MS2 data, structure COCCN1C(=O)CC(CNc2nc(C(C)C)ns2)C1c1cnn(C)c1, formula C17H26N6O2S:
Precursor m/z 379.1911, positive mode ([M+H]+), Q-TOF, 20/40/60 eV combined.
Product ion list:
304.1232[100](C14H18N5OS+) 224.1405[48](C11H18N3O2+) 154.0869[47](C8H12NO2+) 121.0769[45](C7H9N2+) 379.1915[41](C17H27N6O2S+)
156.0599[41](C6H10N3S+) 95.0614[33](C5H7N2+) 204.1142[29](C11H14N3O+) 192.1143[23](C10H14N3O+) 149.0719[23](C8H9N2O+)
133.0768[22](C8H9N2+) 236.1402[21](C12H18N3O2+) 142.0868[18](C7H12NO2+) 161.0717[9](C9H9N2O+) 222.0704[9](C10H12N3OS+)
94.0660[8](C6H8N+) 310.1344[7] 102.0381[5]
CCS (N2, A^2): 188.0
